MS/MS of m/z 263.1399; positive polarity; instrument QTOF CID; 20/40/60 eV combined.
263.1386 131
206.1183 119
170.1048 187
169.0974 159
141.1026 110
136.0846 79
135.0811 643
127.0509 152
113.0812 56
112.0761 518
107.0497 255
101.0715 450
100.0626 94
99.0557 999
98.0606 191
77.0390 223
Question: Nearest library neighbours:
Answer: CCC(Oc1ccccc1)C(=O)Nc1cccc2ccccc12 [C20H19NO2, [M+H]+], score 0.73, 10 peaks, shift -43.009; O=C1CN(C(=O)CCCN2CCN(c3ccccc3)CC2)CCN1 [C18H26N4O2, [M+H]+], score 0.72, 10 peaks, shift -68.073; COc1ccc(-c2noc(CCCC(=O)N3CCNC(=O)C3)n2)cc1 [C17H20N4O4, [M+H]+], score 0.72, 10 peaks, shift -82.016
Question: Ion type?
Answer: [M+H]+
Question: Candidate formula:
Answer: C14H18N2O3
Question: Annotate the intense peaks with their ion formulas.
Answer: 135.0811 C9H11O+, 112.0761 C6H10NO+, 107.0497 C7H7O+, 101.0715 C4H9N2O+, 99.0557 C4H7N2O+
Question: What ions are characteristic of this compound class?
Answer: 77.0390 = phenyl
Question: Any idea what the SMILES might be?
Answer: c1(OC(CC)C(=O)N2CCNC(=O)C2)ccccc1
